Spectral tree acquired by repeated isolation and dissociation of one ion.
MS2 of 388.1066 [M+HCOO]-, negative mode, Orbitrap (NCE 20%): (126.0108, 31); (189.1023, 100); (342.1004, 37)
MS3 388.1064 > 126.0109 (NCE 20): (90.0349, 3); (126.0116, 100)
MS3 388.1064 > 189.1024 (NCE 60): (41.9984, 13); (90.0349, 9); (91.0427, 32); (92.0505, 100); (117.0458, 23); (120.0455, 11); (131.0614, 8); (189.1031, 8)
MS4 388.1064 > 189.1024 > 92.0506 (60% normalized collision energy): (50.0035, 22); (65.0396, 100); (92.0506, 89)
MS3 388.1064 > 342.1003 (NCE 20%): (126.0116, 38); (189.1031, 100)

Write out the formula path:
C19H19ClN3O4- -(C13H14N2O4)-> C6H5ClN-
C19H19ClN3O4- -(C8H6ClNO3)-> C11H13N2O- -(C5H7NO)-> C6H6N-
C19H19ClN3O4- -(CH2O2)-> C18H17ClN3O2-
Q: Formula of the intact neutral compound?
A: C18H18ClN3O2
Q: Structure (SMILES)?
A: O=C(Nc1ccc(C(=O)N2CCCC2)cc1)Nc1cccc(Cl)c1
Q: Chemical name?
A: N-(3-chlorophenyl)-N'-[4-(1-pyrrolidinylcarbonyl)phenyl]urea
